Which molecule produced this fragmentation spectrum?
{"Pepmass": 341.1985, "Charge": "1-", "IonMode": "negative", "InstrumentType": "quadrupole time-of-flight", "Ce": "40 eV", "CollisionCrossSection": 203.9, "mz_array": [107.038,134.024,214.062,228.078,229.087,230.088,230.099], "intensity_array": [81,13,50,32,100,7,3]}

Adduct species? [M-H]-
Monoisotopic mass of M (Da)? 342.2056
Elemental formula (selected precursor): C19H25N4O2-
Fragment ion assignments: 229.087 C12H11N3O2-, 228.078 C12H10N3O2-, 214.062 C11H8N3O2-, 134.024 C7H4NO2-
Any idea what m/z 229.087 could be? C12H11N3O2-
Which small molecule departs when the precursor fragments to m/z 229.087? C7H14N
What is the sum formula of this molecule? C19H26N4O2
In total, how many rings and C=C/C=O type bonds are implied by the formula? 9
Groups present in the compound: amide, tertiary amine, benzene ring, pyrrolidine, pyrazole
Compound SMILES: CCn1cc(C(=O)Nc2ccc(OCCN3CCC(C)C3)cc2)cn1
